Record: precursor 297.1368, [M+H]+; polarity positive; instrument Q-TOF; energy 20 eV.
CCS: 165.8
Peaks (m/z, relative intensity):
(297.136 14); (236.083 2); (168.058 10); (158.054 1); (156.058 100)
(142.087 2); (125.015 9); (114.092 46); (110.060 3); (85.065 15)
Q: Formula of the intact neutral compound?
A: C15H21ClN2O2
Q: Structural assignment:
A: COC1(C(=O)N(C)Cc2ccccc2Cl)CCNCC1
